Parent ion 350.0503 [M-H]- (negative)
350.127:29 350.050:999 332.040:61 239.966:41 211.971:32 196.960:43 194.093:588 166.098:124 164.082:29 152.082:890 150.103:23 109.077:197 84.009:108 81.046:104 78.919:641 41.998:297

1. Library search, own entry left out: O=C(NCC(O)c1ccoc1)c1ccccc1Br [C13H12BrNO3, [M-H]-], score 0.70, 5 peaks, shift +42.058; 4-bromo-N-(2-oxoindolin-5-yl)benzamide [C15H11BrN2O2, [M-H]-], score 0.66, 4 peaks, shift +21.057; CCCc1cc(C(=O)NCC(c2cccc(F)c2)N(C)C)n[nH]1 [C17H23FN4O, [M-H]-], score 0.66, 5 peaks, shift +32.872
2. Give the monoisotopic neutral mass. 351.0582
3. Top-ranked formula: C15H18BrN3O2
4. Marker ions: 78.919 = bromide, 41.998 = cyanate
5. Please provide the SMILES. CCCc1cc(C(=O)NCC(O)c2cccc(Br)c2)n[nH]1
6. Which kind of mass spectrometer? Orbitrap ID-X
7. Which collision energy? stepped or merged NCE 20/30/60
